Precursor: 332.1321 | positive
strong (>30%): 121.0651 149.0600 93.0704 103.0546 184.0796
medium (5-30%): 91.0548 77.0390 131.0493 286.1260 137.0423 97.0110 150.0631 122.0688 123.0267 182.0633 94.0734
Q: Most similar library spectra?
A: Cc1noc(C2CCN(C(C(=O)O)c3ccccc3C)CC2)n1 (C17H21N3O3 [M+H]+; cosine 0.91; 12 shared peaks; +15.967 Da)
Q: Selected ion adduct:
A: [M+H]+
Q: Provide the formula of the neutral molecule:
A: C18H21NO3S
Q: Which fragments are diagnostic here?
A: 91.0548 = benzyl/tropylium, 77.0390 = phenyl
Q: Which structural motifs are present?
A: carboxylic acid; alcohol; tertiary amine; benzene ring; pyrrolidine; thiophene
Q: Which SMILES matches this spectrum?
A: c1cccc(C(C(=O)O)N2CC(CO)C(c3ccsc3)C2)c1C
Q: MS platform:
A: Bruker timsTOF Pro 2
Q: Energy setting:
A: 40 eV
Q: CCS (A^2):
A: 177.0
